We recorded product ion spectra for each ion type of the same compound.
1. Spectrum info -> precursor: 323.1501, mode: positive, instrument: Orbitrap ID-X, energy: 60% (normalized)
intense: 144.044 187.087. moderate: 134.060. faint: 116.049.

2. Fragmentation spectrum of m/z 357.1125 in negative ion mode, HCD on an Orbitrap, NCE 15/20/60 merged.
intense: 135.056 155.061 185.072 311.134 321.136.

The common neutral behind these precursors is 322.1428 from 323.1501 as [M+H]+, 322.1431 from 357.1125 as [M+Cl]-.
Which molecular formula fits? C18H18N4O2. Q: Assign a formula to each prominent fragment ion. from the [M+Cl]- precursor, 321.136 C18H17N4O2-, 185.072 C11H9N2O-, 155.061 C10H7N2-. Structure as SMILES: C1(c2cc(=O)n(CCNC(=O)c3ccc4cc[nH]c4c3)cn2)CC1.
